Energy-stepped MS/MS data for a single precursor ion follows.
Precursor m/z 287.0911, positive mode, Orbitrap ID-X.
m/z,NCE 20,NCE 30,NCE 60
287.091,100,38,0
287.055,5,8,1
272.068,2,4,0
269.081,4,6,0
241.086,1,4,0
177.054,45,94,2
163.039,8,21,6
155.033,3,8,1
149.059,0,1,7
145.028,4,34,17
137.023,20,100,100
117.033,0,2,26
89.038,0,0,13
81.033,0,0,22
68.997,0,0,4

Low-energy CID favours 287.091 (C16H15O5+), whereas high-energy CID favours 137.023 (C7H5O3+).
Adduct: [M+H]+
Formula: C16H14O5
Class: Phenylpropanoids and polyketides > Linear 1,3-diarylpropanoids
Name: Homobutein
Smiles: COc1cc(C=CC(=O)c2ccc(O)cc2O)ccc1O
